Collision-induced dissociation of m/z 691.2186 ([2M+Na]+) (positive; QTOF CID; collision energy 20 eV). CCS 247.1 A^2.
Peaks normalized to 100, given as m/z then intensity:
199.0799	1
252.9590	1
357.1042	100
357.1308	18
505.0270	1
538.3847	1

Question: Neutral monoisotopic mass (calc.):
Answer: 334.1151
Question: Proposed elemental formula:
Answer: C17H19FN2O2S
Question: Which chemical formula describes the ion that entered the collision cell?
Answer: C34H38F2N4NaO4S2+
